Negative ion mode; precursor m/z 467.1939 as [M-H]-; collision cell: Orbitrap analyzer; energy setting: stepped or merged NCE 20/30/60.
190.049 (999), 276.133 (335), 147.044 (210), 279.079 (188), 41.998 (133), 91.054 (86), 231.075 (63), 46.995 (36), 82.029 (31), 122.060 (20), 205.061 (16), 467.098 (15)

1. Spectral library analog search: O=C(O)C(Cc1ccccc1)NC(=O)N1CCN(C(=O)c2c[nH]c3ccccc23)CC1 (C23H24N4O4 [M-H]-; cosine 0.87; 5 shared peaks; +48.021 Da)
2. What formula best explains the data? C24H28N4O6
3. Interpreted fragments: 190.049 C8H6N4O2-; 147.044 C7H5N3O-; 41.998 CNO-
4. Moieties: carboxylic acid, urea, benzene ring, piperazine
5. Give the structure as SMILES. O=C(O)C(Cc1ccccc1)NC(=O)N1CCN(C(=O)NC(Cc2ccccc2)C(=O)O)CC1
